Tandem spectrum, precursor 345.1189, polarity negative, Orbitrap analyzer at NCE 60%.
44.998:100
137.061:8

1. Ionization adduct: [M+HCOO]-
2. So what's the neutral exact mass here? 300.1209
3. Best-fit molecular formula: C14H20O7
4. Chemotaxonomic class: Organic oxygen compounds > Organooxygen compounds > Carbohydrates and carbohydrate conjugates
5. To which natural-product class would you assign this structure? Shikimates and Phenylpropanoids / Phenylethanoids (C6-C2) / Phenylethanoids
6. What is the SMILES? OCCc1ccc(OC2OC(CO)C(O)C(O)C2O)cc1
7. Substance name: Icariside D2
8. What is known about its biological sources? Rhodiola crenulata
